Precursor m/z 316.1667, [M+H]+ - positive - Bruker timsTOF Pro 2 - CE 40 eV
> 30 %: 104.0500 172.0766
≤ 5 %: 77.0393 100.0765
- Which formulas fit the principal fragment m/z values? 172.0766 C11H10NO+
- Give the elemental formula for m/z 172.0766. C11H10NO+
- Neutral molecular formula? C17H21N3O3
- What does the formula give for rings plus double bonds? 9
- Which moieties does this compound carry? amide; tertiary amine; benzene ring; morpholine
- Resolved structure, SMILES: Cc1oc(-c2ccccc2)nc1CN1CCOC(C)C1C(N)=O
